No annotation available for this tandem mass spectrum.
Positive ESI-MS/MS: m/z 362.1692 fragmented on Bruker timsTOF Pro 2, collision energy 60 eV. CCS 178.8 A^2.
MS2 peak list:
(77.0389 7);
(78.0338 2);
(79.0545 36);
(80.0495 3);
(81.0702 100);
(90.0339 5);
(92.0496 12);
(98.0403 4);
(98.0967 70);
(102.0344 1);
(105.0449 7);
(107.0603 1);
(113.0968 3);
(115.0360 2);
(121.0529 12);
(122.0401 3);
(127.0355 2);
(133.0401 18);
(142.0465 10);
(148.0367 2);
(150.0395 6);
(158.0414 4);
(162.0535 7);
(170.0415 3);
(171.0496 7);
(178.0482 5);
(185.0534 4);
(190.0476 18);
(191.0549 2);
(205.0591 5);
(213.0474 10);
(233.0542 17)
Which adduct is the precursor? [M+H]+. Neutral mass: 361.1613. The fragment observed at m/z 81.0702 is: C6H9+. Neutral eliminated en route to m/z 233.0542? C7H15NO. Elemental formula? C16H22F3N3O3. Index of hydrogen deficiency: 6. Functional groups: methoxy, urea, pyridine, trifluoromethyl. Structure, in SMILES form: COC1CCCCC1NC(=O)NCc1ccnc(OCC(F)(F)F)c1. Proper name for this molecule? 3-[(1S,2S)-2-methoxycyclohexyl]-1-{[2-(2,2,2-trifluoroethoxy)pyridin-4-yl]methyl}urea.
